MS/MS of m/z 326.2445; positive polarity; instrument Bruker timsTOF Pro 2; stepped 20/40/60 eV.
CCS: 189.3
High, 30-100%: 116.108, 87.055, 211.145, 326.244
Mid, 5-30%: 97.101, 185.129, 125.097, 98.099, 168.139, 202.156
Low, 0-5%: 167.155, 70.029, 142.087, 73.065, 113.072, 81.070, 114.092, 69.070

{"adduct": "[M+H]+", "neutral_mass": "325.2365", "formula": "C17H31N3O3", "smiles": "CC1(C)CN(C(=O)NCCNC(=O)CC2CCCCC2)CCO1"}
